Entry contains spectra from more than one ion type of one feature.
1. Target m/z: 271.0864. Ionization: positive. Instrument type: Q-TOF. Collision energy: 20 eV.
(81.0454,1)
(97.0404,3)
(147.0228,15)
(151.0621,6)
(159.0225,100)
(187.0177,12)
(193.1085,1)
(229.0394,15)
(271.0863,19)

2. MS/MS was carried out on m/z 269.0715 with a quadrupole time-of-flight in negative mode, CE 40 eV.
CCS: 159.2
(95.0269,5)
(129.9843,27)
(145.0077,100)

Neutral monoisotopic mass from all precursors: 270.0791 from 271.0864 as [M+H]+, 270.0788 from 269.0715 as [M-H]-.
Predicted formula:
C10H14N4O3S
Annotated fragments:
from the [M-H]- precursor, 145.0077 C4H5N2O2S-; 129.9843 C3H2N2O2S-
Propose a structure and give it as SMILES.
CC(C)c1noc(Cn2ccnc2S(C)(=O)=O)n1
Name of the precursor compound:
5-[(2-methanesulfonyl-1H-imidazol-1-yl)methyl]-3-(propan-2-yl)-1,2,4-oxadiazole
